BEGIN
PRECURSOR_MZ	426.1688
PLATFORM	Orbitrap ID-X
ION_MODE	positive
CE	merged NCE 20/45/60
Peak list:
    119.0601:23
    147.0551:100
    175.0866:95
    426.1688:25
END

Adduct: [M+H]+
Formula: C22H24ClN5O2
Class: Organoheterocyclic compounds > Benzimidazoles
Groups: tertiary amine, benzene ring, piperidine, imidazole, aryl chloride
Name: domperidone
Smiles: O=c1[nH]c2ccccc2n1CCCN1CCC(n2c(=O)[nH]c3cc(Cl)ccc32)CC1
